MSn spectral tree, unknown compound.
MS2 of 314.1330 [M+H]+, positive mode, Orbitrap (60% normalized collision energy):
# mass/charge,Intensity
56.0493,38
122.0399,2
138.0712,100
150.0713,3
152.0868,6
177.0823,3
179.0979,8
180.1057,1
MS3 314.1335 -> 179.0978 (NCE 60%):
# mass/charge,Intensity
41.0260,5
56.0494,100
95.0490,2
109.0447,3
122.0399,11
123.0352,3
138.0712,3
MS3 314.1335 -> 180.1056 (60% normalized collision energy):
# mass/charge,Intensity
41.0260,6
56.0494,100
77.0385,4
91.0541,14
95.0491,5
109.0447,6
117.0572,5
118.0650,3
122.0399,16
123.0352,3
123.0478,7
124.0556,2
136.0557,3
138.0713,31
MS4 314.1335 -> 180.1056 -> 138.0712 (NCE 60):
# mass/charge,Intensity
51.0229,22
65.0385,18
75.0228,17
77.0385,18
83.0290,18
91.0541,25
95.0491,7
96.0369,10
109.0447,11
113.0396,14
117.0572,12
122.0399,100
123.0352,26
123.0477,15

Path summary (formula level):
C14H21FN3O2S+ -(C4H9NO2S)-> C10H12FN2+
FORMULA	C14H20FN3O2S
SMILES	O=S(=O)(N1CCCC1)N1CCN(c2ccccc2F)CC1
